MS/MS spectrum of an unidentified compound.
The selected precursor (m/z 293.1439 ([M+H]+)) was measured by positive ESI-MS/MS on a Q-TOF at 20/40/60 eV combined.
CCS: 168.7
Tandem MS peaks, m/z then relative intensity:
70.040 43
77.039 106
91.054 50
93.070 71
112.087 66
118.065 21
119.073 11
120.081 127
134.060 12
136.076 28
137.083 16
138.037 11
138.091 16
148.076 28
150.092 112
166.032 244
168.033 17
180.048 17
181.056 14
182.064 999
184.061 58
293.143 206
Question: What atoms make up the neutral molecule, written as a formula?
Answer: C14H20N4OS
Question: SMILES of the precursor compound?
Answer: COc1c(C)cnc(CSc2nncn2C(C)C)c1C
